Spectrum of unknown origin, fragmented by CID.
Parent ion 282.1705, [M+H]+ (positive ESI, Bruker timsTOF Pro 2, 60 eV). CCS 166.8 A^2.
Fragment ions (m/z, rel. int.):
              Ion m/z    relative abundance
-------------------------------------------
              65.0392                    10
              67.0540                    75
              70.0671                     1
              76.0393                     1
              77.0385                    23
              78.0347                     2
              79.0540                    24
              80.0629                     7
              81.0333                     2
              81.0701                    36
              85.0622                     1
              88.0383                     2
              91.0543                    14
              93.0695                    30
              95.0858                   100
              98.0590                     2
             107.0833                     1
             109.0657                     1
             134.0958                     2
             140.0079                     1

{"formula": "C15H23NO4", "smiles": "O1CCC(N(CC(=O)O)C(=O)CC2=CCCCC2)CC1", "name": "2-[2-(cyclohex-1-en-1-yl)-N-(oxan-4-yl)acetamido]acetic acid"}
